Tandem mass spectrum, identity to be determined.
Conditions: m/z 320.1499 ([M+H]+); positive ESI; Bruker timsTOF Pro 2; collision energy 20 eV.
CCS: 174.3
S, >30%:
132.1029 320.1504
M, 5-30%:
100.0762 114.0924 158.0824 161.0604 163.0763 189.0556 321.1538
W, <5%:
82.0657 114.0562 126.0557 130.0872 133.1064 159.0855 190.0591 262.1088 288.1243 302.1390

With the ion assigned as [M+H]+, the free molecule has mass 320.1499 - 1.0073 = 319.1426.
Entry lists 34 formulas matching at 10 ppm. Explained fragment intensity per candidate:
C10H21N7O3S -0.1 ppm, 82%
C8H23FN5O5P +1.7 ppm, 75%
C17H21NO5 +2.0 ppm, 86%
C15H23F2NO2S +2.7 ppm, 82%
C10H18FN7O4 +6.9 ppm, 80%
Preferred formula C17H21NO5 -- +2.0 ppm, RDBE 8, strongest fragment support.
Fragments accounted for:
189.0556 C11H9O3+, loss of C6H13NO2
163.0763 C10H11O2+, loss of C7H11NO3
161.0604 C10H9O2+, loss of C7H13NO3
158.0824 C7H12NO3+, loss of C10H10O2
132.1029 C6H14NO2+, loss of C11H8O3
114.0924 C6H12NO+, loss of C11H10O4
100.0762 C5H10NO+, loss of C12H12O4
Fragmentation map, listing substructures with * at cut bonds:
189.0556 *C(=O)Cc1coc2cc(OC)ccc12
163.0763 *Cc1coc2cc(OC)ccc12
161.0604 *Cc1coc2cc(OC)ccc12
158.0824 *C(=O)N1CC(OC)CC1CO
Correct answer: COc1ccc2c(CC(=O)N3CC(OC)CC3CO)coc2c1 with formula C17H21NO5
